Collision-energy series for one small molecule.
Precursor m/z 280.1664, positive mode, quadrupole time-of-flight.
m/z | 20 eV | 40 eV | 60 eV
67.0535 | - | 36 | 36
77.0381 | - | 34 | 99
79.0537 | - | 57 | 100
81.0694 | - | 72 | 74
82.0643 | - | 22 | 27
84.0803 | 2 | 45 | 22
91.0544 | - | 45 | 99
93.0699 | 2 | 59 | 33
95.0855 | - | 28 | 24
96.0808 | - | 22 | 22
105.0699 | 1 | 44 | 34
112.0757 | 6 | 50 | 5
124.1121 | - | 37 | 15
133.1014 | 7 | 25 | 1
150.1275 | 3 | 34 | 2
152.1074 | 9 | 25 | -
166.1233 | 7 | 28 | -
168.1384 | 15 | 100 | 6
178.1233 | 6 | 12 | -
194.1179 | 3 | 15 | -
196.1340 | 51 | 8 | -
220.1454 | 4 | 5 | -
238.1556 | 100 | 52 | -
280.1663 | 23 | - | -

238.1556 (C12H20N3O2+) rules the low-energy spectrum, and 79.0537 (C6H7+) rules the high-energy one.
1. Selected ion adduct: [M+H]+
2. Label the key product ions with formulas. 238.1556 C12H20N3O2+; 196.1340 C11H18NO2+; 194.1179 C11H16NO2+; 178.1233 C11H16NO+; 168.1384 C10H18NO+; 166.1233 C10H16NO+; 152.1074 C9H14NO+; 150.1275 C10H16N+
3. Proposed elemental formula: C14H21N3O3
4. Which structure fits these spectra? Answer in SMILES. Cc1nc(C(=O)N2CCCC(C3CCOCC3)C2)no1
